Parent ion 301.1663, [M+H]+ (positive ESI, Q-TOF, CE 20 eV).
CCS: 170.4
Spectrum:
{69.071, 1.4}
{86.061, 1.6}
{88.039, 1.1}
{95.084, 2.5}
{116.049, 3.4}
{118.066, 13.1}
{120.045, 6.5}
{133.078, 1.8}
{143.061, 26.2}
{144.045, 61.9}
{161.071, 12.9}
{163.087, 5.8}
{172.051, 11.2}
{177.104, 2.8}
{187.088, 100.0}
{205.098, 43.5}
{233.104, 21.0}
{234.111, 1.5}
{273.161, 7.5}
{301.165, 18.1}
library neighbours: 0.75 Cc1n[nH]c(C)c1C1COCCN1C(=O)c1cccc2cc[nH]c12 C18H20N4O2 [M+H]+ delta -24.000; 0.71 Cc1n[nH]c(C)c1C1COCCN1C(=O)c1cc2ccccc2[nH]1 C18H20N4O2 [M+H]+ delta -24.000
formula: C16H20N4O2
fragments: 233.104 C11H13N4O2+; 172.051 C9H6N3O+; 144.045 C9H6NO+; 120.045 C7H6NO+; 118.066 C8H8N+
smiles: c1cccc(-n2ccnn2)c1C(=O)NCCOC1CCCC1
name: N-[2-(cyclopentyloxy)ethyl]-2-(1H-1,2,3-triazol-1-yl)benzamide
